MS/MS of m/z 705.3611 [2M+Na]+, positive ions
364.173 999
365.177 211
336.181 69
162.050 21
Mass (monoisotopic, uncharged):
341.1852
Empirical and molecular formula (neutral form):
C18H23N5O2
Propose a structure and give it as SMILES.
O=C1CCCN1CCc1nc(-c2ccc(N3CCCCC3)nc2)no1
MS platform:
Bruker timsTOF Pro 2
CE:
60 eV
CCS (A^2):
257.6
